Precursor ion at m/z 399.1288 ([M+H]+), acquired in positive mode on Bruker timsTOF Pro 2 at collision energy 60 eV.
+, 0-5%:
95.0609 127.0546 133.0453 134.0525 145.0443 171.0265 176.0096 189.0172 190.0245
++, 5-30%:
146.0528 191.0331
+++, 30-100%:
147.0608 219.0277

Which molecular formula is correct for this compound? C20H19FN4O2S. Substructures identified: amide, lactam, benzene ring, piperazine, thiophene, pyrazole, aryl fluoride. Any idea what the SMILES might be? Cc1sc(C(=O)N2CCN(c3cnn(C)c3)C(=O)C2)cc1-c1ccc(F)cc1. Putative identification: 4-[4-(4-fluorophenyl)-5-methylthiophene-2-carbonyl]-1-(1-methyl-1H-pyrazol-4-yl)piperazin-2-one.
